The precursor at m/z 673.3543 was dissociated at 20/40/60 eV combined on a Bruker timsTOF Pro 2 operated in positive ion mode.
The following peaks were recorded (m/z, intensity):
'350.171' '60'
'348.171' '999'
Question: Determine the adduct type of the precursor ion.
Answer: [2M+Na]+
Question: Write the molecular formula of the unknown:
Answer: C16H27N3O2S
Question: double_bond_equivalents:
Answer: 5
